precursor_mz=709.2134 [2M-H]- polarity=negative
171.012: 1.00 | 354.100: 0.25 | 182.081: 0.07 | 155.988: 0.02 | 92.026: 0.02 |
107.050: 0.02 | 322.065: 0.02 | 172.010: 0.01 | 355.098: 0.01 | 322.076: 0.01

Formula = C16H21NO6S
Rdbe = 7
Groups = carboxylic acid; amide; sulfone; methoxy; benzene ring; pyrrolidine
Smiles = C(=O)(C(C)CS(=O)(=O)c1ccc(OC)cc1)N1CCC(C(=O)O)C1
Instrument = Bruker timsTOF Pro 2
Collision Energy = 60 eV
Ccs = 249.0
